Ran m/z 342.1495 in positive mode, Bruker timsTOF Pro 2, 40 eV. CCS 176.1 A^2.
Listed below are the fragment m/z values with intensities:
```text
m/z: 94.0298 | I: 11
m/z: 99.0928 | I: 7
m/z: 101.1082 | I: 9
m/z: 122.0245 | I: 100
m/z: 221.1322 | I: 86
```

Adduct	[M+H]+
Formula	C15H23N3O4S
Fragments	221.1322 C9H21N2O2S+; 122.0245 C6H4NO2+; 101.1082 C5H13N2+; 99.0928 C5H11N2+; 94.0298 C5H4NO+
Smiles	CCCCS(=O)(=O)N1CCCN(C(=O)c2cccnc2O)CC1
Name	3-[4-(butane-1-sulfonyl)-1,4-diazepane-1-carbonyl]pyridin-2-ol
